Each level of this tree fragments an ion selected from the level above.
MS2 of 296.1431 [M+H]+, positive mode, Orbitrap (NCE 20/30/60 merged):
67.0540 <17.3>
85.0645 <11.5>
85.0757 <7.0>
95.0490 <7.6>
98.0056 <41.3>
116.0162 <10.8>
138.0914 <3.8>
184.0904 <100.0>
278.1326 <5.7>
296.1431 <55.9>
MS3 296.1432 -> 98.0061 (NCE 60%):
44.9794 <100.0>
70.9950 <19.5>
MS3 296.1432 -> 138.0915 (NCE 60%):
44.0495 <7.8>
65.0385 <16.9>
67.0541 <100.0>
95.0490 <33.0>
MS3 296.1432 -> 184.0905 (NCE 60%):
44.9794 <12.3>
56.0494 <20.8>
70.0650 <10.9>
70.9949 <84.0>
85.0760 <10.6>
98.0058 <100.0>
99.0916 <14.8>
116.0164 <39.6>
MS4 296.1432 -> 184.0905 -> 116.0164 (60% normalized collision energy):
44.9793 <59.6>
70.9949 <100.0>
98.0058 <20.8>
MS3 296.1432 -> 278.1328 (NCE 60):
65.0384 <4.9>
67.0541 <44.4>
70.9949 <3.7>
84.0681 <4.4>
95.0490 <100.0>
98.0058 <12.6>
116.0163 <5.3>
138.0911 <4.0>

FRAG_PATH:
C14H22N3O2S+ -(C10H18N2O2)-> C4H4NS+
C14H22N3O2S+ -(C6H10N2OS)-> C8H12NO+
C14H22N3O2S+ -(C6H8O2)-> C8H14N3S+
C14H22N3O2S+ -(H2O)-> C14H20N3OS+
- Candidate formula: C14H21N3O2S
- Propose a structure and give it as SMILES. O=C(N1CCN(Cc2cscn2)CC1)C1(O)CCCC1
